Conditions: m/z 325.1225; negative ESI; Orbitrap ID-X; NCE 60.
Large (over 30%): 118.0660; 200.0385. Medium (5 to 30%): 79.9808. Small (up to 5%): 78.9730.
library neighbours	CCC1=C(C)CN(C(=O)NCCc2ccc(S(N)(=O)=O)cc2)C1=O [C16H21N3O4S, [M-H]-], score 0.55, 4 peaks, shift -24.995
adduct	[M-H]-
neutral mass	326.1300
formula	C15H22N2O4S
fragments	200.0385 C8H10NO3S-; 79.9808 H2NO2S-
class	Benzenoids > Benzene and substituted derivatives > Benzenesulfonamides
smiles	CC(O)c1ccc(S(=O)(=O)NC(=O)NC2CCCCC2)cc1
name	Hydroxyhexamide
